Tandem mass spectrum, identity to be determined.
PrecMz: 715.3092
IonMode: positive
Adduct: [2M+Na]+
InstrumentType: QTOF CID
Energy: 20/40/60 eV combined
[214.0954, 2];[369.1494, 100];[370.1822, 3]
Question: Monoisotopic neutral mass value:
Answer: 346.1605
Question: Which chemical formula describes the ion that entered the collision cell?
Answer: C36H40F4N8NaO2+
Question: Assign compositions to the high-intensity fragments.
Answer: 369.1494 C18H20F2N4NaO+
Question: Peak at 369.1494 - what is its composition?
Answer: C18H20F2N4NaO+
Question: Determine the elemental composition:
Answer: C18H20F2N4O
Question: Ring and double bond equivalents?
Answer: 10
Question: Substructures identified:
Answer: amide; tertiary amine; benzene ring; pyrazole; aryl fluoride
Question: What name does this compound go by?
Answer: N-({1-[(2,5-difluorophenyl)methyl]azetidin-2-yl}methyl)-1H,4H,5H,6H-cyclopenta[c]pyrazole-3-carboxamide
Question: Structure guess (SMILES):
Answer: O=C(NCC1CCN1Cc1cc(F)ccc1F)c1n[nH]c2c1CCC2
